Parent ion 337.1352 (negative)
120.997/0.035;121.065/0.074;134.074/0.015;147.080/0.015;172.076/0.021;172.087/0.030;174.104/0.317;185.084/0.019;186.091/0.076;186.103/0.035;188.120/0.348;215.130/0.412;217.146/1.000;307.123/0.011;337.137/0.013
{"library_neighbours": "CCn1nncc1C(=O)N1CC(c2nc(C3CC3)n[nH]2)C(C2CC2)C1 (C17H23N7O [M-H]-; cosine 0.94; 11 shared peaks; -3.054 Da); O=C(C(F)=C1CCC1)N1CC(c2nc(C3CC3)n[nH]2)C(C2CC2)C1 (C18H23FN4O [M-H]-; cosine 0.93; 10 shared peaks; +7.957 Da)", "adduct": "[M-H]-", "candidate_formulas": "C16H28Cl2O3 (+2.7 ppm), C15H22N4O3S (+3.6 ppm), C10H23ClN8OS (+6.1 ppm); 51 CHNOPSFCl formulas within 10 ppm", "formula": "C15H22N4O3S", "smiles": "O=S(=O)(C1COC1)N1CC(c2nc(C3CC3)n[nH]2)C(C2CC2)C1", "name": "3-cyclopropyl-5-[(3R,4R)-4-cyclopropyl-1-(oxetane-3-sulfonyl)pyrrolidin-3-yl]-1H-1,2,4-triazole", "instrument": "Bruker timsTOF Pro 2", "collision_energy": "40 eV", "ccs": "187.9"}
